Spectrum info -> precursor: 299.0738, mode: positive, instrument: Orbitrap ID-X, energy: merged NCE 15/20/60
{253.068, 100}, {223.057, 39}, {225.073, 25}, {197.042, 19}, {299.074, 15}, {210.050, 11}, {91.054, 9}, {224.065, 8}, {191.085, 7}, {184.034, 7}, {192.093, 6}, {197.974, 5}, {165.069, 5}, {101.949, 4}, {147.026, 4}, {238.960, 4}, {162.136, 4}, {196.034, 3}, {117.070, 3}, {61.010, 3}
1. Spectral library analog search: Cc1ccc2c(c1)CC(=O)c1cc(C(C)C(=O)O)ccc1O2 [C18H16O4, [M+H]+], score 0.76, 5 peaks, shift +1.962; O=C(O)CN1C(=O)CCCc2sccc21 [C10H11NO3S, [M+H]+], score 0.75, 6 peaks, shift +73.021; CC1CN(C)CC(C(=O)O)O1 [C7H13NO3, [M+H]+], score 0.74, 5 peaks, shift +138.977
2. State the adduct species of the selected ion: [M+H]+
3. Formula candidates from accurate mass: C17H14O3S (+0.5 ppm), C17H12ClFN2 (-2.6 ppm), C10H6N10O2 (-3.3 ppm), C14H12F2O5 (+4.2 ppm); 32 CHNOPSFCl formulas within 5 ppm
4. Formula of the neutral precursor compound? C17H14O3S
5. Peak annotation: 253.068 C16H13OS+; 225.073 C15H13S+; 224.065 C15H12S+; 223.057 C15H11S+; 210.050 C14H10S+; 197.042 C13H9S+; 191.085 C15H11+; 91.054 C7H7+
6. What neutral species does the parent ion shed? CH2O2 (formic acid (or H2O + CO)) to 253.068
7. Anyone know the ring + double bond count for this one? 11
8. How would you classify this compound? Benzothiepins / Dibenzothiepins
9. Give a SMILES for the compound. CC(C(=O)O)c1ccc2c(c1)CC(=O)c1ccccc1S2
10. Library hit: zaltoprofen
